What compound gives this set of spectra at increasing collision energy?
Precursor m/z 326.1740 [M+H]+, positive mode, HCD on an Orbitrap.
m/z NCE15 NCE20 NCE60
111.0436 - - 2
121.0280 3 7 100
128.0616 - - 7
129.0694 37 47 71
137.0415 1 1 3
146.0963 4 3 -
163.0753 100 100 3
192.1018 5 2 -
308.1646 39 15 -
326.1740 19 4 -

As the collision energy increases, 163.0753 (C10H11O2+) gives way to 121.0280 (C7H5O2+) as the dominant ion.
Which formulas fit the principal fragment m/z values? 308.1646 C20H22NO2+; 163.0753 C10H11O2+; 129.0694 C10H9+; 121.0280 C7H5O2+. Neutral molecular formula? C20H23NO3. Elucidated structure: CC(C)Oc1ccc(C(=O)NCC2(O)Cc3ccccc3C2)cc1.
